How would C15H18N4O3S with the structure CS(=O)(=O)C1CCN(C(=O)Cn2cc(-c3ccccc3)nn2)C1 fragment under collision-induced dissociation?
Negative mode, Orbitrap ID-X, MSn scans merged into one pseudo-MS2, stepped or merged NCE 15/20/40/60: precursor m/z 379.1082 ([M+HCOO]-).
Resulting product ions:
333.1027	827	C15H17N4O3S-
305.0967	21
173.0720	118
172.0768	35
157.0534	25
156.0695	20
118.0663	26
101.0398	24
78.9858	894	CH3O2S-
63.9624	443	O2S-
44.9978	999
41.9984	35	CNO-
